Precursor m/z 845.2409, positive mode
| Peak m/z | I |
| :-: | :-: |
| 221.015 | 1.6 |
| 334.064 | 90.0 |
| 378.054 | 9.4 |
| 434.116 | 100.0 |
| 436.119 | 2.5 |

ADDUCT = [2M+Na]+
NEUTRAL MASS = 411.1264
FORMULA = C18H22FN3O5S
PRECURSOR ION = C36H44F2N6NaO10S2+
INSTRUMENT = Bruker timsTOF Pro 2
COLLISION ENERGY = stepped 20/40/60 eV
CCS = 277.7
